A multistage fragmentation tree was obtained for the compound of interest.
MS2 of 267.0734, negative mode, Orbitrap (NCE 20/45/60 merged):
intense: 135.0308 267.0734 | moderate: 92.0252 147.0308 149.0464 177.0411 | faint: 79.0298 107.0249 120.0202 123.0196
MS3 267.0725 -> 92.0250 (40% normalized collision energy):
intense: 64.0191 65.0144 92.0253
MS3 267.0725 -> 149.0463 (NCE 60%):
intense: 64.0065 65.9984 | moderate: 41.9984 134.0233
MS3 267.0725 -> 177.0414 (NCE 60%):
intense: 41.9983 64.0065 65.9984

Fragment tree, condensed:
C10H11N4O5- -(C4H6O4)-> C6H5N4O-
C10H11N4O5- -(C3H6O3)-> C7H5N4O2-
{"adduct": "[M-H]-", "formula": "C10H12N4O5", "smiles": "c12cnn(C3OC(CO)C(O)C3O)c1ncnc2O"}
